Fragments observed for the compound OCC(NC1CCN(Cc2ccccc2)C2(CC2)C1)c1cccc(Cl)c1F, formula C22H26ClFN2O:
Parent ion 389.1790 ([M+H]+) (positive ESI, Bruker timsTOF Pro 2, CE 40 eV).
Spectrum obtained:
strong (>30%): 91.055
medium (5-30%): 84.082 [C5H10N+] 108.082 109.089 [C7H11N+] 110.097 [C7H12N+] 174.128
weak (<5%): 82.066 [C5H8N+] 94.066 98.097 [C6H12N+] 125.108 [C7H13N2+] 145.102 172.034 [C8H8ClFN+] 173.017 [C8H7ClFO+] 200.028 [C9H8ClFNO+] 216.060 [C10H12ClFNO+] 228.059 [C11H12ClFNO+] 267.107 [C14H17ClFN2+] 389.180 [C22H27ClFN2O+]
Collision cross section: 195.4
